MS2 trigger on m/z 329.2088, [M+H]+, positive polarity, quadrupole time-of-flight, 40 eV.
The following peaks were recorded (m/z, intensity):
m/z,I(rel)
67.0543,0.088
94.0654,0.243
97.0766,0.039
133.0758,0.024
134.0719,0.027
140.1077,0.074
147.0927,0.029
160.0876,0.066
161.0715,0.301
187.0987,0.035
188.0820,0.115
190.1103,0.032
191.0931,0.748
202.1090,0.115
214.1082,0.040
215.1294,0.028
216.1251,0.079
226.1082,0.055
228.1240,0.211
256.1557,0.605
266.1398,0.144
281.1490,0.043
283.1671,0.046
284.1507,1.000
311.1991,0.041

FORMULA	C17H24N6O
NEUTRAL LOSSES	C2H7N (dimethylamine or ethylamine) to 284.1507
SMILES	CCNC(=O)C1CCCN(c2ccc(-n3nc(C)cc3C)nn2)C1
